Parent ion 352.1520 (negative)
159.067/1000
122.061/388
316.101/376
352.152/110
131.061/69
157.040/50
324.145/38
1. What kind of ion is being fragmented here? [M-H]-
2. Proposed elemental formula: C17H19N7O2
3. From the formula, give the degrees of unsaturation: 12
4. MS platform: Orbitrap ID-X
5. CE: NCE 20
